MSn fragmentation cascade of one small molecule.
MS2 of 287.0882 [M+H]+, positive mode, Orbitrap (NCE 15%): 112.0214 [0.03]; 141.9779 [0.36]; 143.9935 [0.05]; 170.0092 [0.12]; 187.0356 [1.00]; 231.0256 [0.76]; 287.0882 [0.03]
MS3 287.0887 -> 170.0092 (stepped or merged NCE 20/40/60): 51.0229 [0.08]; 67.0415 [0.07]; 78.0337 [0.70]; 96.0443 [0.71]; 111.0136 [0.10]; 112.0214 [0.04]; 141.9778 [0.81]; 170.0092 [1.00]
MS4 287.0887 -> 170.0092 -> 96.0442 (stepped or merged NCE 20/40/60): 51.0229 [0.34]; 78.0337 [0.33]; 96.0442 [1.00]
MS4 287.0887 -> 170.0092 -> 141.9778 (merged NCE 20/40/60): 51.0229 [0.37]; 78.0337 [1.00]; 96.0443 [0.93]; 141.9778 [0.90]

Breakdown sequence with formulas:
C12H19N2O2S2+ -(C5H11NO2)-> C7H8NS2+ -(C2H4)-> C5H4NS2+
Q: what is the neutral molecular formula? C12H18N2O2S2. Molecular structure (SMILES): CC(C)(C)OC(=O)NCCSSc1ccccn1.
